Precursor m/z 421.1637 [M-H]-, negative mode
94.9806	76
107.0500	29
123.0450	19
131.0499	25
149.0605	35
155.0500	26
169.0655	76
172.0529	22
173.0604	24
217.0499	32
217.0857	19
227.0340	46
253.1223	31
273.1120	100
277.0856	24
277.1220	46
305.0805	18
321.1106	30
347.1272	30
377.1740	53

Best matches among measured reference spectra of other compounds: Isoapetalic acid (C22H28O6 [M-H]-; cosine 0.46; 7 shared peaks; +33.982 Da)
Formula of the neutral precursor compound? C25H26O6
State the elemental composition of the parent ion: C25H25O6-
Annotate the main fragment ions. 377.1740 C24H25O4-, 347.1272 C22H19O4-, 277.1220 C19H17O2-, 273.1120 C16H17O4-, 253.1223 C17H17O2-, 217.0499 C12H9O4-, 169.0655 C12H9O-, 149.0605 C9H9O2-
What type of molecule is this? Benzopyrans / 1-benzopyrans
Assign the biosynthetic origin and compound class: Shikimates and Phenylpropanoids > Coumarins > Pyranocoumarins
Can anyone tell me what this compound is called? 3-[(7S,8S)-5-hydroxy-2,2,7,8-tetramethyl-6-oxo-7,8-dihydropyrano[3,2-g]chromen-10-yl]-3-phenylpropanoic acid
Top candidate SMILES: CC1Oc2c(c(O)c3c(c2C(CC(=O)O)c2ccccc2)OC(C)(C)C=C3)C(=O)C1C
The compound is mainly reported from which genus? Calophyllum
MS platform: Orbitrap ID-X
Which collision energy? NCE 60%
